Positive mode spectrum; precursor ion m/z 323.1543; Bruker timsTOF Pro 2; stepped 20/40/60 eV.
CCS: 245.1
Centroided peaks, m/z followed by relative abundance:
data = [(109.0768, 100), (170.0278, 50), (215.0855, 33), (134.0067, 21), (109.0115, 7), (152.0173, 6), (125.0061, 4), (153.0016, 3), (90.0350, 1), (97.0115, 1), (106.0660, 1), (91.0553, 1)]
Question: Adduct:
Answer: [M+H]+
Question: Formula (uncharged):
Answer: C15H22N4O2S
Question: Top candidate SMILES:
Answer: Cc1n[nH]c(C)c1CNCc1ccccc1S(=O)(=O)N(C)C
Question: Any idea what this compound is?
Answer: 2-({[(3,5-dimethyl-1H-pyrazol-4-yl)methyl]amino}methyl)-N,N-dimethylbenzene-1-sulfonamide
